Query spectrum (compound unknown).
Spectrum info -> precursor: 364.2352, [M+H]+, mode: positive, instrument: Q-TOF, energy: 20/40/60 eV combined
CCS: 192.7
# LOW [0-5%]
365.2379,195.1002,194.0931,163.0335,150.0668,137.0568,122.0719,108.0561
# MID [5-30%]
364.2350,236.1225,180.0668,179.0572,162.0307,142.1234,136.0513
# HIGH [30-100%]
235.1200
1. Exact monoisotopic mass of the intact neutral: 363.2270
2. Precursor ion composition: C18H30N5O3+
3. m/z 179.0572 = C7H7N4O2+
4. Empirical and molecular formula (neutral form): C18H29N5O3
5. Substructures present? tertiary amine; morpholine; imidazole; pyrimidine
6. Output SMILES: CCCCn1c(=O)[nH]c(=O)c2c1nc(CN1CCOC(C(C)C)C1)n2C
